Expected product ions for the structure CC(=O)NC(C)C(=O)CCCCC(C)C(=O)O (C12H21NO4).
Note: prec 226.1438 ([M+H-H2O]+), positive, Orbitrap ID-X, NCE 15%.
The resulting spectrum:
m/z 184.133 intensiteit 100 = C10H18NO2+; m/z 226.144 intensiteit 69 = C12H20NO3+; m/z 114.055 intensiteit 36 = C5H8NO2+; m/z 167.107 intensiteit 30 = C10H15O2+; m/z 149.096 intensiteit 27 = C10H13O+; m/z 166.123 intensiteit 23 = C10H16NO+; m/z 139.112 intensiteit 18 = C9H15O+; m/z 86.060 intensiteit 16 = C4H8NO+; m/z 208.134 intensiteit 14 = C12H18NO2+; m/z 198.149 intensiteit 12 = C11H20NO2+; m/z 156.138 intensiteit 11 = C9H18NO+; m/z 44.050 intensiteit 4 = C2H6N+
